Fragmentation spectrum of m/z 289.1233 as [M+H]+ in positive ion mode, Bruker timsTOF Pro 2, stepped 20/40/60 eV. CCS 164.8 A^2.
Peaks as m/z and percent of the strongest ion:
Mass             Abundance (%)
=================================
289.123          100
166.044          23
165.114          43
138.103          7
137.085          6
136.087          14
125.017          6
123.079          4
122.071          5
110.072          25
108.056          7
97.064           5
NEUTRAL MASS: 288.1157
PRECURSOR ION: C13H17N6S+
FRAGMENTS: 166.044 C7H8N3S+, 165.114 C8H13N4+, 138.103 C7H12N3+, 136.087 C7H10N3+, 110.072 C5H8N3+
FORMULA: C13H16N6S
RDBE: 9
GROUPS: aniline nitrogen, nitrile, piperidine
SMILES: Cc1nsc(N2CCCC(c3nncn3C)C2)c1C#N
